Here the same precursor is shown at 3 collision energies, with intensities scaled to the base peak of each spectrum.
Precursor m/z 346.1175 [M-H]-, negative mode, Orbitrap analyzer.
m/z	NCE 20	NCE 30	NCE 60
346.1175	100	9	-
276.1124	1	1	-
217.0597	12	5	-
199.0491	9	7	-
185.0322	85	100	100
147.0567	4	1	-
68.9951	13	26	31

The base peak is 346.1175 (C18H15F3N3O-) when the collision energy is low and 185.0322 (C8H4F3N2-) when it is high.
FORMULA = C18H16F3N3O
SMILES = c1(C)cc(C)cc(NC(=O)Cn2c(C(F)(F)F)nc3ccccc32)c1
